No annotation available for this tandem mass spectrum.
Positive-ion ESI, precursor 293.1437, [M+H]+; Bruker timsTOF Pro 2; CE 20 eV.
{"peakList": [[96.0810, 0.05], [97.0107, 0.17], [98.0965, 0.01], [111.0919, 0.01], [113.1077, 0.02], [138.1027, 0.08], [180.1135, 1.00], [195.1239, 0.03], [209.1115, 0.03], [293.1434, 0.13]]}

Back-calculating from [M+H]+, 293.1437 - 1.0073 yields a neutral mass of 292.1364 Da.
Mass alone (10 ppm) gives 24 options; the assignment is C14H20N4OS, error +2.2 ppm, RDBE 7.
Product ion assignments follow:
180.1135 C9H14N3O+, loss of C5H7NS
138.1027 C7H12N3+, loss of C7H9NOS
97.0107 C5H5S+, loss of C9H16N4O
96.0810 C6H10N+, loss of C8H11N3OS
Fragmentation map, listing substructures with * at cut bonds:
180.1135 *C1CCCN(Cc2noc(C)n2)C1
97.0107 *Cc1cccs1
96.0810 *CN1CCCC(*)C1
Identity: 1-[(5-methyl-1,2,4-oxadiazol-3-yl)methyl]-N-[(thiophen-2-yl)methyl]piperidin-3-amine, C14H20N4OS, structure Cc1nc(CN2CCCC(NCc3cccs3)C2)no1.
